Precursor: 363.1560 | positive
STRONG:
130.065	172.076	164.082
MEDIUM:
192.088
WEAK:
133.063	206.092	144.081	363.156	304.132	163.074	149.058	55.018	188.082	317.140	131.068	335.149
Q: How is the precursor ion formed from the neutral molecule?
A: [M+H]+
Q: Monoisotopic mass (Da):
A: 362.1491
Q: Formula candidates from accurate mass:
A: C19H18N6O2 (-1.1 ppm), C18H22N2O6 (+2.6 ppm), C14H21F3N6S (-3.7 ppm), C19H20F6 (+5.0 ppm); 51 CHNOPSFCl formulas within 5 ppm
Q: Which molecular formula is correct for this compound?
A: C19H18N6O2
Q: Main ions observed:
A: 192.088 C8H10N5O+, 172.076 C11H10NO+, 130.065 C9H8N+
Q: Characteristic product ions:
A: 130.065 = indolylmethyl (quinolinium)
Q: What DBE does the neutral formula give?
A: 14
Q: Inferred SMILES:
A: O=C(CCc1c[nH]c2ccccc12)Nc1ccc(OC)c(-n2cnnn2)c1
Q: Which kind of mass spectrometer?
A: Orbitrap ID-X
Q: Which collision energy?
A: NCE 15
